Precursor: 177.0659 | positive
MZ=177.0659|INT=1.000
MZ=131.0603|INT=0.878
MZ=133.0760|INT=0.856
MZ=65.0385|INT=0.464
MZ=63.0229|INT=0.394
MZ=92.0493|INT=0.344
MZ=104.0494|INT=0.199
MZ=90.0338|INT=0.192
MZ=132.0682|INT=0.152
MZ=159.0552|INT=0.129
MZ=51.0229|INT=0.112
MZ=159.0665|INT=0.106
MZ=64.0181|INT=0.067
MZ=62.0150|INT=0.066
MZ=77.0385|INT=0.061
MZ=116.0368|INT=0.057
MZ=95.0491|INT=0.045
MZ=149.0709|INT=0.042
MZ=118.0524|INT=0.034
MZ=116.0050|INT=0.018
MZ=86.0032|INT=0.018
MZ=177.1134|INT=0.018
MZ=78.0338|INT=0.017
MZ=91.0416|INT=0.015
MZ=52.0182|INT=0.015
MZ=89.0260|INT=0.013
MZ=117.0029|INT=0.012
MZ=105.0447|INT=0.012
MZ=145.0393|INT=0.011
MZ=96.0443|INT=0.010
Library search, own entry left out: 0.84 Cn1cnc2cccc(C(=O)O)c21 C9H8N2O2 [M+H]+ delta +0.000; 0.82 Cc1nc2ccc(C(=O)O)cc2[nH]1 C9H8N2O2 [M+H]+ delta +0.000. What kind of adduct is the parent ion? [M+H]+. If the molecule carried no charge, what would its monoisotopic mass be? 176.0586. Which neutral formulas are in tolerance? C9H8N2O2 (+0.3 ppm). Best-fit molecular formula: C9H8N2O2. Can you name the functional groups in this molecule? carboxylic acid; benzene ring; imidazole. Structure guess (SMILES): Cn1cnc2cc(C(=O)O)ccc21. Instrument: Orbitrap ID-X, MSn scans merged into one pseudo-MS2. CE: merged NCE 20/40/45/60.
